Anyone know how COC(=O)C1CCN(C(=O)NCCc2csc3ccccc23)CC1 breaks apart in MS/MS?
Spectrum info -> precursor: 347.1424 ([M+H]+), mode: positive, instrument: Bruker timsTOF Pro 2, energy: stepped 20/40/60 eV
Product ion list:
strong (>30%): 84.0810 112.0761 142.0868 144.1026 170.0819 347.1435
medium (5-30%): 67.0549 70.0656 110.0603 110.9904 128.0625 161.0426
CCS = 177.7
